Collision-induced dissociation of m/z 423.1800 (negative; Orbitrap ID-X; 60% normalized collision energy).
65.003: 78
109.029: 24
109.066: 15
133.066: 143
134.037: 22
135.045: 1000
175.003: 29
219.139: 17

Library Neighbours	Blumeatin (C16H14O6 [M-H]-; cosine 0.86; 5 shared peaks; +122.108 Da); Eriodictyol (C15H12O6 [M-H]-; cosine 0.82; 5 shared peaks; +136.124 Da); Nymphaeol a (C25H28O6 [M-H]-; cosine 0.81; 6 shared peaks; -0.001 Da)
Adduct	[M-H]-
Formula	C25H28O6
Fragments	135.045 C8H7O2-
Class	Flavans
Smiles	CC(C)=CCc1c(O)c(CC=C(C)C)c2c(c1O)C(=O)CC(c1cc(O)cc(O)c1)O2
Name	Monotesone B
Reported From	Monotes engleri
